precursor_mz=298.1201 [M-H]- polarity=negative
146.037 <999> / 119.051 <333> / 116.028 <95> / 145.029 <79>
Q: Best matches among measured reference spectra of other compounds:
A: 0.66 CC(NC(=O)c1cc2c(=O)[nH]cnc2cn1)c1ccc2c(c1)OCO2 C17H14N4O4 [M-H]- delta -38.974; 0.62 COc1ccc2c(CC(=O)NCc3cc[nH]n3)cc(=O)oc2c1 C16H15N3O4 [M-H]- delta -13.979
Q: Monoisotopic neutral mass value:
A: 299.1270
Q: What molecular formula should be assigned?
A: C16H17N3O3
Q: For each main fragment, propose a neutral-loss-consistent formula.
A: 146.037 C7H4N3O-; 145.029 C9H5O2-; 119.051 C8H7O-
Q: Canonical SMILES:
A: CCOc1cccc2c1OCC(C(=O)Nc1cnn(C)c1)=C2
Q: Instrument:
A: Bruker timsTOF Pro 2
Q: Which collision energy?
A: 60 eV
Q: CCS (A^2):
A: 188.2
